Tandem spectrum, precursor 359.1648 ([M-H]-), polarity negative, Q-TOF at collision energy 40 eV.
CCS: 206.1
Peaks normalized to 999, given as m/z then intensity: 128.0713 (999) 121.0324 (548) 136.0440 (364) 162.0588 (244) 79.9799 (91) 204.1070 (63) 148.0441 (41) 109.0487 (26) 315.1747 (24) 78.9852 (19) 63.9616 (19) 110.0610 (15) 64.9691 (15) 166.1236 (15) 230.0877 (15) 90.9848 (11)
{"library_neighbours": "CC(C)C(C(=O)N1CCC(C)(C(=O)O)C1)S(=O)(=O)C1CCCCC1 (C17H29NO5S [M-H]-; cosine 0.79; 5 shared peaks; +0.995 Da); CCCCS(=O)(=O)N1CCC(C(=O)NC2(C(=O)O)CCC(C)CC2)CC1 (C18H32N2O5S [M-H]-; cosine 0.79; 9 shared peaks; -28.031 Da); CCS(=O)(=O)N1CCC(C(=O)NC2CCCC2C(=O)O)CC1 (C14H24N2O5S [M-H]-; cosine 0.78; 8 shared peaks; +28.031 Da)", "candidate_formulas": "C16H28N2O5S (+0.5 ppm), C24H24O3 (-1.3 ppm), C17H29FN2OS2 (+4.3 ppm), C20H28N2S2 (+7.5 ppm), C25H22F2 (+8.7 ppm); 67 CHNOPSFCl formulas within 10 ppm", "formula": "C16H28N2O5S", "fragments": "136.0440 C4H10NO2S-; 128.0713 C6H10NO2-; 121.0324 C4H9O2S-", "smiles": "CCCCS(=O)(=O)N1CCC(C(=O)N2CCCCC2C(=O)O)CC1"}
